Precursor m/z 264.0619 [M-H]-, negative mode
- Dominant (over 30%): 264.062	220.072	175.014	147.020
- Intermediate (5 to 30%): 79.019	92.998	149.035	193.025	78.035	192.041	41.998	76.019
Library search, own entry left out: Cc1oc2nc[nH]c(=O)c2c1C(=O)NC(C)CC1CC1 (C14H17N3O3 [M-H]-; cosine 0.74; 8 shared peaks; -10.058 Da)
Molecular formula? C11H11N3O5
Assigned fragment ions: 220.072 C10H10N3O3-; 192.041 C8H6N3O3-; 175.014 C8H3N2O3-; 149.035 C7H5N2O2-; 147.020 C7H3N2O2-; 41.998 CNO-
Identify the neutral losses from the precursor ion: CO2 (carbon dioxide) to 220.072
Proposed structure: c1(=O)[nH]cnc2oc(C)c(C(=O)NC(C)C(=O)O)c12
Which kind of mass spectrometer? Orbitrap ID-X
Collision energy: stepped or merged NCE 20/30/60
